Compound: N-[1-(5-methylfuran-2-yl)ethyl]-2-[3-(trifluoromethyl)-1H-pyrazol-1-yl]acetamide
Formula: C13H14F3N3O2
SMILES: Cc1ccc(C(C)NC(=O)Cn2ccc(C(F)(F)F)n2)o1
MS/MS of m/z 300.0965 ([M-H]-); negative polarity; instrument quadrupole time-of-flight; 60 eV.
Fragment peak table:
dominant (>30%):
82.0106, 129.0274, 135.0173, 89.0152, 109.0212, 68.9969
intermediate (5-30%):
88.0096
minor (<5%):
107.0119
Collision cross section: 169.9
